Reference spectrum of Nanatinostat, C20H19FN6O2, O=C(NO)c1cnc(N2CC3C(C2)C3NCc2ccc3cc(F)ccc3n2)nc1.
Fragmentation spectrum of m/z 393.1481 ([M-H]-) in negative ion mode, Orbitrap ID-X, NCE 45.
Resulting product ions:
1) 57.9930:1.000 (CNO2-)
2) 121.0515:0.070 (C5H5N4-)
3) 205.0725:0.053 (C9H9N4O2-)
4) 41.9981:0.046 (CNO-)
5) 165.0410:0.042 (C6H5N4O2-)
